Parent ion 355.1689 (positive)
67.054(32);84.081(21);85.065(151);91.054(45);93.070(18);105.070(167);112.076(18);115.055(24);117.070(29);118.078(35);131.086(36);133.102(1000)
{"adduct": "[M+H]+", "formula": "C17H26N2O4S", "fragments": "133.102 C10H13+; 131.086 C10H11+; 85.065 C5H9O+", "smiles": "Cc1cc(C)c(C)c(S(=O)(=O)NCC(=O)NCC2CCCO2)c1C", "instrument": "Bruker timsTOF Pro 2", "collision_energy": "40 eV", "ccs": "185.7"}
